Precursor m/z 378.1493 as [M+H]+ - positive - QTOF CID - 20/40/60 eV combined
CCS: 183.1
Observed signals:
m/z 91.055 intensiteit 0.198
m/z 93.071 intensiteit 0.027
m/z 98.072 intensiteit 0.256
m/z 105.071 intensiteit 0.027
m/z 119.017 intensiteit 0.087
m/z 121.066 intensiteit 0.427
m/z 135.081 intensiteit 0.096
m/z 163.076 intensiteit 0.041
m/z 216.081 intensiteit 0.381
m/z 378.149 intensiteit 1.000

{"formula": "C18H23N3O4S", "smiles": "O=S1(=O)CCC(n2nc(C)cc2NC(=O)CCc2ccccc2OC)C1", "name": "N-[1-(1,1-dioxo-1lambda6-thiolan-3-yl)-3-methyl-1H-pyrazol-5-yl]-3-(2-methoxyphenyl)propanamide"}
